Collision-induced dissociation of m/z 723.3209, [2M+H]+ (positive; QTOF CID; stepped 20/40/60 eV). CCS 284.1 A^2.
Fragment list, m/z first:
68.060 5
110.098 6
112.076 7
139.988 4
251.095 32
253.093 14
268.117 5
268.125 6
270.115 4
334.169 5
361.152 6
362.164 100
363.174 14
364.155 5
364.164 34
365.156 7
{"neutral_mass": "361.1557", "formula": "C19H24ClN3O2", "groups": "amide; pyridine; aryl chloride", "name": "N-[1-(3-chloropyridine-4-carbonyl)azocan-3-yl]spiro[2.2]pentane-1-carboxamide", "smiles": "O=C(NC1CCCCCN(C(=O)c2ccncc2Cl)C1)C1CC12CC2"}
